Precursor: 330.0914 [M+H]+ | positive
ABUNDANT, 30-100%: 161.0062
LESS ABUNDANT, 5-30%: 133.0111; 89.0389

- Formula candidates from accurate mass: C11H18F2NO6P (+0.4 ppm), C16H15N3O3S (+2.2 ppm), C15H18Cl2FN3 (-6.3 ppm), C11H19ClF2N3O2P (-9.2 ppm); 71 CHNOPSFCl formulas within 10 ppm
- Formula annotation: C16H15N3O3S
- Give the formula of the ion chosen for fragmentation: C16H16N3O3S+
- What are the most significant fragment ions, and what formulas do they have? 161.0062 C9H5OS+, 133.0111 C8H5S+
- Functional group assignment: amide; benzene ring; morpholine; thiophene
- Give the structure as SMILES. Cc1nnc(C2COCCN2C(=O)c2csc3ccccc23)o1
- Which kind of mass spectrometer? Bruker timsTOF Pro 2
- Collision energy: stepped 20/40/60 eV
- CCS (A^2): 174.0
